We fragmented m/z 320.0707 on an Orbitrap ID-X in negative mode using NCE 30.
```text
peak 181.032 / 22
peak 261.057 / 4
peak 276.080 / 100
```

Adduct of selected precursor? [M-H]-
Predicted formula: C14H15N3O4S
What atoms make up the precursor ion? C14H14N3O4S-
Assigned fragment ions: 276.080 C13H14N3O2S-, 181.032 C9H9O2S-
Precursor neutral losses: CO2 (carbon dioxide) to 276.080
SMILES: Cn1ncc(NS(=O)(=O)c2ccc3c(c2)CCC3)c1C(=O)O
